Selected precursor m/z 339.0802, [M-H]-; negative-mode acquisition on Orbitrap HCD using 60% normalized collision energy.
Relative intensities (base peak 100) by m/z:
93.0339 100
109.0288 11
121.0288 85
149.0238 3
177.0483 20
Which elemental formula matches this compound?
C18H16N2O3S
Substructure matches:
amide, benzene ring, thiazole
Which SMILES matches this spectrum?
CCc1cccc2sc(NC(=O)C3COc4ccccc4O3)nc12
